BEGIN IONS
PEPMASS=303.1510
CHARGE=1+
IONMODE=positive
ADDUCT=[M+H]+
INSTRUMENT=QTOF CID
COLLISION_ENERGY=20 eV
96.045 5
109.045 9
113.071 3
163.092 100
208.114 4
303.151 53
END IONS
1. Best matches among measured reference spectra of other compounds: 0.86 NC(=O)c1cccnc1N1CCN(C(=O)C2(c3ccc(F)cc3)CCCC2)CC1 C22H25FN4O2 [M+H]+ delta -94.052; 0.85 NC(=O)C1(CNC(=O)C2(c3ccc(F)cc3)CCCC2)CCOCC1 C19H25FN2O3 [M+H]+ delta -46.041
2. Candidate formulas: C14H20F2N2O3 (-1.6 ppm), C17H19FN2O2 (+2.2 ppm), C16H24ClFO2 (-3.8 ppm), C9H18N8O4 (-4.6 ppm), C12H25F2O4P (-7.0 ppm); 30 CHNOPSFCl formulas within 10 ppm
3. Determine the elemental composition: C17H19FN2O2
4. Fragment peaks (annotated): 163.092 C11H12F+, 109.045 C7H6F+, 96.045 C5H6NO+
5. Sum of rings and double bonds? 9
6. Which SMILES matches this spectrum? c1(F)ccccc1C1(C(=O)NCc2cc(C)no2)CCCC1
